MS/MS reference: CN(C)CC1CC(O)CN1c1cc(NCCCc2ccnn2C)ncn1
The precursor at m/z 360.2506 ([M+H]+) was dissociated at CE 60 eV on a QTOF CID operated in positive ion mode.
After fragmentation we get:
M/Z	Int.
315.1939	0.50
219.1244	0.35
192.1012	1.00
166.0975	0.44
165.0902	0.47
149.0825	0.74
123.0920	0.58
95.0607	0.67
Ion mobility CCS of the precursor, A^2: 182.5
